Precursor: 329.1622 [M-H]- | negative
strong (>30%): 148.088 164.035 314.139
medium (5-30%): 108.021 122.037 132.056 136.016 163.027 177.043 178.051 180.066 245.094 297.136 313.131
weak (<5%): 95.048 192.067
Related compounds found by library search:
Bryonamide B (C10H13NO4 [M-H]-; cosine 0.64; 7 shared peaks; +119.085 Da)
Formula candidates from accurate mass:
C17H22N4O3 (+0.9 ppm), C17H30O2S2 (+2.3 ppm), C13H26F3N2O2P (+3.3 ppm), C12H28FN2O5P (-7.6 ppm), C15H21F3N4O (+8.3 ppm); 40 CHNOPSFCl formulas within 10 ppm
Provide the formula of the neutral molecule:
C17H22N4O3
Major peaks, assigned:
314.139 C16H18N4O3-; 297.136 C16H17N4O2-; 180.066 C9H10NO3-; 178.051 C9H8NO3-; 164.035 C8H6NO3-; 148.088 C8H10N3-; 132.056 C7H6N3-; 122.037 C5H4N3O-
Best-matching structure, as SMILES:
n1c(C2CCCCN2C(=O)c2ccc(OC)c(OC)c2)n[nH]c1C
Instrument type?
Bruker timsTOF Pro 2
Energy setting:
40 eV
CCS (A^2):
192.6
